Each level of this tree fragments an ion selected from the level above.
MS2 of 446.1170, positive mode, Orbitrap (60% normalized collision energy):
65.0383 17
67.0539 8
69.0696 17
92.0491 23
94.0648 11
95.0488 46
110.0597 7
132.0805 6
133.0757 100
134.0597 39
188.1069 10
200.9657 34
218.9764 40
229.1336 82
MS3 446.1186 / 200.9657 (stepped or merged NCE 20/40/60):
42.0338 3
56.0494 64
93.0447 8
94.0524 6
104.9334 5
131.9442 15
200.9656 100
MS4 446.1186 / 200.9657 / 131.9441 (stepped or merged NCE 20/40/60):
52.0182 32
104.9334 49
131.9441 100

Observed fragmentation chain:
C20H25BrN5O2+, minus C14H19N3O gives C6H6BrN2O+
Adduct: [M+H]+
Formula: C20H24BrN5O2
Smiles: CC(=NNC(=O)c1nn(C)c(C)c1Br)c1ccc(NC(=O)C2CCCC2)cc1
